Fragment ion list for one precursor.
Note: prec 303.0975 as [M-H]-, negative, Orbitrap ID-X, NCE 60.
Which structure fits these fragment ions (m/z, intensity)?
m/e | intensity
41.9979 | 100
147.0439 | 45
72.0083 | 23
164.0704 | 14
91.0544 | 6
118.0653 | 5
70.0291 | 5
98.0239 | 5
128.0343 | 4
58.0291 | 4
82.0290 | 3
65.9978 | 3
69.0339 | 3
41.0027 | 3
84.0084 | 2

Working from [M-H]-: M = 303.0975 + 1.0073 = 304.1048 Da.
Considering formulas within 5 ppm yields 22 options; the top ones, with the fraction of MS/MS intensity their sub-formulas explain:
C9H17N6O4P -0.4 ppm, 100%
C10H17ClN6O3 -1.0 ppm, 100%
C15H16N2O5 -3.8 ppm, 100%
C13H15F3N2O3 +4.3 ppm, 100%
Result: C15H16N2O5 (-3.8 ppm, RDBE 9). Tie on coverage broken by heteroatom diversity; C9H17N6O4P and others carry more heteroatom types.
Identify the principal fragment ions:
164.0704 C9H10NO2-, loss of C6H5NO3
147.0439 C9H7O2-, loss of C6H8N2O3
128.0343 C5H6NO3-, loss of C10H9NO2
118.0653 C8H8N-, loss of C7H7NO5
98.0239 C4H4NO2-, loss of C11H11NO3
91.0544 C7H7-, loss of C8H8N2O5
72.0083 C2H2NO2-, loss of C13H13NO3
70.0291 C3H4NO-, loss of C12H11NO4
41.9979 CNO-, loss of C14H15NO4; cyanate
Cleaved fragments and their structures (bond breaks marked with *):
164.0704 *NC(Cc1ccccc1)C(=O)O
147.0439 *C(Cc1ccccc1)C(=O)O
118.0653 *NC(*)Cc1ccccc1
98.0239 *Cc1cc(=O)[nH]o1
With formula C15H16N2O5, the structure that explains the spectrum is c1cccc(CC(NC(=O)CCc2cc(=O)[nH]o2)C(=O)O)c1.
